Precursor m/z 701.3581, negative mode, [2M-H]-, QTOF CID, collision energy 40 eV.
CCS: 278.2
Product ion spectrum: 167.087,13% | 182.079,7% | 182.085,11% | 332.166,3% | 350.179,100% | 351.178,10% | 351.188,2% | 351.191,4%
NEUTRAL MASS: 351.1834
FORMULA: C22H25NO3
GROUPS: carboxylic acid; amide; benzene ring
SMILES: O=C(O)C1CCC(C(=O)NCC(c2ccccc2)c2ccccc2)CC1
NAME: 4-[(2,2-diphenylethyl)carbamoyl]cyclohexane-1-carboxylic acid
